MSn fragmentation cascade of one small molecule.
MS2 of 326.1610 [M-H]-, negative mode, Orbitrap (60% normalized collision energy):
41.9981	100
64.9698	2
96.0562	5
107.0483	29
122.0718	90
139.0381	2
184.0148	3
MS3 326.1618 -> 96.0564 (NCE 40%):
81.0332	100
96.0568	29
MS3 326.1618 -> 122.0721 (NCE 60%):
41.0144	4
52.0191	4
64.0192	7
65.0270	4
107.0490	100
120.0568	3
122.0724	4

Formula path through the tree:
C17H20N5O2- -(C13H14N2O2)-> C4H6N3-
C17H20N5O2- -(C11H12N2O2)-> C6H8N3-
State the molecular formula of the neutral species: C17H21N5O2. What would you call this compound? 1-acetyl-N-[1-(5-ethyl-1H-1,2,4-triazol-3-yl)ethyl]-2,3-dihydro-1H-indole-5-carboxamide. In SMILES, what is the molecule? CCc1nc(C(C)NC(=O)c2ccc3c(c2)CCN3C(C)=O)n[nH]1.
